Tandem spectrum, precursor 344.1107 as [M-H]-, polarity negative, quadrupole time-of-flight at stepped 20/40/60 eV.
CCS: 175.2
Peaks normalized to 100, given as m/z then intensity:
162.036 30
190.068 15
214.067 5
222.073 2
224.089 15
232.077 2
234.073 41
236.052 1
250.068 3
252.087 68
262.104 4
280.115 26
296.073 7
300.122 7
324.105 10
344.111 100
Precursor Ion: C19H16F2NO3-
Formula: C19H17F2NO3
Rdbe: 11
Smiles: Cc1ccc(C(=O)O)cc1NC(=O)C1(c2ccc(F)cc2F)CCC1
Name: 3-[1-(2,4-difluorophenyl)cyclobutaneamido]-4-methylbenzoic acid
